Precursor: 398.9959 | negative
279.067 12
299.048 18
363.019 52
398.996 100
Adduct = [M+Cl]-
Formula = C12H20Cl4N2O2
Precursor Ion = C12H20Cl5N2O2-
Fragments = 363.019 C12H19Cl4N2O2-; 299.048 C11H18Cl3N2O-; 279.067 C11H17Cl2N2O2-
Class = Organic acids and derivatives > Carboxylic acids and derivatives > Carboxylic acid derivatives
Smiles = O=C(NCCCCCCCCNC(=O)C(Cl)Cl)C(Cl)Cl
Instrument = Orbitrap ID-X
Collision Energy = NCE 15%
